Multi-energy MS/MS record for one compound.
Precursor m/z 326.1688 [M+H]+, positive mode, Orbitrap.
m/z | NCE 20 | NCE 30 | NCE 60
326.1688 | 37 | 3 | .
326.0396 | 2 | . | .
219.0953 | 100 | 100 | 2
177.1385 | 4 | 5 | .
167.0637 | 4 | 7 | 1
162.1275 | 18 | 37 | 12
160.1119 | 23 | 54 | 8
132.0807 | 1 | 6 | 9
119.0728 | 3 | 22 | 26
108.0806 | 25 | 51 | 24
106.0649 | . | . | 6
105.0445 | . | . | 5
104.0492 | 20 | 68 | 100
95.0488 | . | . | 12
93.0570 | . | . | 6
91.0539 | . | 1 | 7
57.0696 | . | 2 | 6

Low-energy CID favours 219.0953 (C12H15N2S+), whereas high-energy CID favours 104.0492 (C7H6N+).
{"fragments": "219.0953 C12H15N2S+, 162.1275 C11H16N+, 160.1119 C11H14N+, 119.0728 C8H9N+, 108.0806 C7H10N+, 104.0492 C7H6N+", "formula": "C19H23N3S", "smiles": "CCCCC(=NNC(=S)Nc1cccc(C)c1)c1ccccc1"}
